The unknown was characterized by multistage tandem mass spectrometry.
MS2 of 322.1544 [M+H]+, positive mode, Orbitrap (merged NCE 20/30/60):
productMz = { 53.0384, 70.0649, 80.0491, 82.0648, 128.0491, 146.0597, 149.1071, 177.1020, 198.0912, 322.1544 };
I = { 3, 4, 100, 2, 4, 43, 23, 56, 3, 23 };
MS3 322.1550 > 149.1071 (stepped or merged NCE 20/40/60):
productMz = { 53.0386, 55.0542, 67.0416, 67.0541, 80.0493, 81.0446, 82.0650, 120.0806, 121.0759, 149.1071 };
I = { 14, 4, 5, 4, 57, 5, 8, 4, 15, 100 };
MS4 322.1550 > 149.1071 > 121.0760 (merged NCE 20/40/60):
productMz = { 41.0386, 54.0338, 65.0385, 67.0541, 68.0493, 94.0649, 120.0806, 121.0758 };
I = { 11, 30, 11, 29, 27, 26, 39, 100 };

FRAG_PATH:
C19H20N3O2+ -(C10H7NO2)-> C9H13N2+ -(C2H4)-> C7H9N2+
Formula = C19H19N3O2
Smiles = c12ccccc1nc(OC1CCN(C(=O)Cn3cccc3)C1)cc2
